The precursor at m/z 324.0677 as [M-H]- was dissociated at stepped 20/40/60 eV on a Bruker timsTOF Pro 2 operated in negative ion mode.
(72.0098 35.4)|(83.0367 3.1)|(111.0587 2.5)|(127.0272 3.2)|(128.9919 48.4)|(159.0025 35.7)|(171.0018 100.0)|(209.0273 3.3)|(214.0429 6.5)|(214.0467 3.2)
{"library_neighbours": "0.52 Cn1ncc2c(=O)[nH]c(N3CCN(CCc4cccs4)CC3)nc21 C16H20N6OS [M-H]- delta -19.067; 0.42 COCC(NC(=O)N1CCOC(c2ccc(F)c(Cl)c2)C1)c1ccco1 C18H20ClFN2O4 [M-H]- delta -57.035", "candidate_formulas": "C12H20ClNO5S (-0.3 ppm), C13H13ClFN5O2 (+2.4 ppm), C13H18F3NOS2 (-9.9 ppm); 76 CHNOPSFCl formulas within 10 ppm", "formula": "C13H13ClFN5O2", "fragments": "171.0018 C8H5ClFO-, 159.0025 C7H5ClFO-, 128.9919 C6H3ClF-, 83.0367 C2H3N4-", "smiles": "c1c(C2CN(C(=O)Cn3cnnn3)CCO2)ccc(F)c1Cl"}
